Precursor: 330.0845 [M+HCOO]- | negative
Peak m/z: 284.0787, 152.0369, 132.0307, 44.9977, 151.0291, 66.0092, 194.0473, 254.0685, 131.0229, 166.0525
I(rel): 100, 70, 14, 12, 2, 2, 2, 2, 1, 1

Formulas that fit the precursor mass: C13H11N5O3 (+0.4 ppm), C11H13F2N5S (+1.1 ppm), C10H12FN5O4 (-3.6 ppm); 13 CHNOPSFCl formulas within 5 ppm
Empirical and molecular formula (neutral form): C10H12FN5O4
Which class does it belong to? Nucleosides, nucleotides, and analogues > Purine nucleosides
Annotated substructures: alcohol, imidazole, pyrimidine, aryl fluoride
In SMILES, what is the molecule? OCC1OC(n2cnc3c(N)nc(F)nc32)C(O)C1O
Name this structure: Fludarabine
Instrument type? Orbitrap ID-X
Which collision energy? merged NCE 15/20/60
